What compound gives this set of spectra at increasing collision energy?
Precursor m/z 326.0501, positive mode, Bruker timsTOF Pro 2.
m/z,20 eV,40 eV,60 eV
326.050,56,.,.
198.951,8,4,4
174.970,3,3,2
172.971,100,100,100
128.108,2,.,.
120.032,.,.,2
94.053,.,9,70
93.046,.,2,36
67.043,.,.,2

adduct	[M+H]+
fragments	172.971 C5H6BrN2+, 94.053 C5H6N2+, 93.046 C5H5N2+
formula	C13H16BrN3O2
name	1-(3-bromopyridin-4-yl)-3-{2,2-dimethyl-3-oxabicyclo[3.1.0]hexan-1-yl}urea
smiles	CC1(C)OCC2CC21NC(=O)Nc1ccncc1Br
